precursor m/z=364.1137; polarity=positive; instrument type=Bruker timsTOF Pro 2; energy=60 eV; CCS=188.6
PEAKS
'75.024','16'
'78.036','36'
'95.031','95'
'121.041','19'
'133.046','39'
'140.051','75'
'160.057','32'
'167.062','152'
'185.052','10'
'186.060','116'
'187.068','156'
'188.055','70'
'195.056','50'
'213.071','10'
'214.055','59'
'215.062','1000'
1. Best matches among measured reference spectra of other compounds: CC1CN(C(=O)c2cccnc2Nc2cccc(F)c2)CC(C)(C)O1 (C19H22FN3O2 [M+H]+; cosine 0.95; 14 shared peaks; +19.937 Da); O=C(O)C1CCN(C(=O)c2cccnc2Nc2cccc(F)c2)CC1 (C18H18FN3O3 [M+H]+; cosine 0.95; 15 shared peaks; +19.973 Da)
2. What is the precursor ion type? [M+H]+
3. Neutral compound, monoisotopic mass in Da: 363.1053
4. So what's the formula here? C17H18FN3O3S
5. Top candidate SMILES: O=C(NCC1CCS(=O)(=O)C1)c1cccnc1Nc1cccc(F)c1
